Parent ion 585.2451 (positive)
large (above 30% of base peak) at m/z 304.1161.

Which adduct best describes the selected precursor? [2M+Na]+. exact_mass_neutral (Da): 281.1277. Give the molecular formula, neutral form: C15H15N5O. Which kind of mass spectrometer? Bruker timsTOF Pro 2. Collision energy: 20 eV. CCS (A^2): 240.6.
